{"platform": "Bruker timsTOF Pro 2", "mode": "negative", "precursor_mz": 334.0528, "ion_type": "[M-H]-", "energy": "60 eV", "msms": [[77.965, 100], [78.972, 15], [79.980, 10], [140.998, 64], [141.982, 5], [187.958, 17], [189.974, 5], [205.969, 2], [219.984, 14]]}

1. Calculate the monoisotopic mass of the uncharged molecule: 335.0594
2. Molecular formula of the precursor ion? C13H17ClNO5S-
3. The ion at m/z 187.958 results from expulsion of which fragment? C7H14O3
4. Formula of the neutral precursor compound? C13H18ClNO5S
5. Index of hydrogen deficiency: 5
6. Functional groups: carboxylic acid; methoxy; sulfonamide; benzene ring; aryl chloride
7. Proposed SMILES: COc1cc(Cl)ccc1S(=O)(=O)NCC(C(=O)O)C(C)C
